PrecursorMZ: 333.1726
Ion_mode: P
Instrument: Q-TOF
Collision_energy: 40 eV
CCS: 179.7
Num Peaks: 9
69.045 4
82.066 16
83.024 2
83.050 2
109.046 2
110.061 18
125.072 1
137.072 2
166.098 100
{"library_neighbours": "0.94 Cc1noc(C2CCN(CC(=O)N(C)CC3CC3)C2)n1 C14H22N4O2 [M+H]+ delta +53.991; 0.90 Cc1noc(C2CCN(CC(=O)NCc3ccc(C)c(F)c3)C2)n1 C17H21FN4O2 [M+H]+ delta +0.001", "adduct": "[M+H]+", "formula": "C17H21FN4O2", "fragments": "82.066 C5H8N+; 69.045 C3H5N2+", "rdbe": "9", "smiles": "Cc1noc(C2CCN(CC(=O)N(C)Cc3ccccc3F)C2)n1"}
